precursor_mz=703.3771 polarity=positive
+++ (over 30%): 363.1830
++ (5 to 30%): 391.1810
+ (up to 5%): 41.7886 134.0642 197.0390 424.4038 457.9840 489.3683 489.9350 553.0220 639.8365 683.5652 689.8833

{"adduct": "[2M+Na]+", "formula": "C16H28N4O2S", "smiles": "CC(C)(C)c1csc(CCNC(=O)NCCN2CCOCC2)n1", "name": "3-[2-(4-tert-butyl-1,3-thiazol-2-yl)ethyl]-1-[2-(morpholin-4-yl)ethyl]urea", "instrument": "Bruker timsTOF Pro 2", "collision_energy": "20 eV", "ccs": "268.7"}
